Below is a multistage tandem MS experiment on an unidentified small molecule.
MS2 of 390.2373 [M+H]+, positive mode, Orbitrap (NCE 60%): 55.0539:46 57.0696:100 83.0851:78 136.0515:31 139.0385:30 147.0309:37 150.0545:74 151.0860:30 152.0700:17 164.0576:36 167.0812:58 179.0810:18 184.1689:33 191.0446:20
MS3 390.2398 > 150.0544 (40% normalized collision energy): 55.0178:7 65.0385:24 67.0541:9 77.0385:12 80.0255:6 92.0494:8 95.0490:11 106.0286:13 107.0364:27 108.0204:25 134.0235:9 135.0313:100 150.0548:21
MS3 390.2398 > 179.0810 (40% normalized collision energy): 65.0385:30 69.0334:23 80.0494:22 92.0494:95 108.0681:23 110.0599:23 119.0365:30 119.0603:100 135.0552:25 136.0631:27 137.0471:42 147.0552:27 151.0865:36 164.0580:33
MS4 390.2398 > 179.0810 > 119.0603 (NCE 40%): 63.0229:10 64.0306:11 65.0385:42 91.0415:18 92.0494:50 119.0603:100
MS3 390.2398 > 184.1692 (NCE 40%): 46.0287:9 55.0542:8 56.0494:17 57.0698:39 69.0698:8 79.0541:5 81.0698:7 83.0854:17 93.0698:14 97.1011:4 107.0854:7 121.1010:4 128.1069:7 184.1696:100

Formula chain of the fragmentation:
C21H32N3O4+ -(C13H24N2O2)-> C8H8NO2+
C21H32N3O4+ -(C12H21NO2)-> C9H11N2O2+ -(C2H4O2)-> C7H7N2+
C21H32N3O4+ -(C10H10N2O3)-> C11H22NO+
FORMULA: C21H31N3O4
SMILES: C(C)(C)(C)C1CCC(C(=O)NN=Cc2ccc(OCC(N)=O)c(OC)c2)CC1
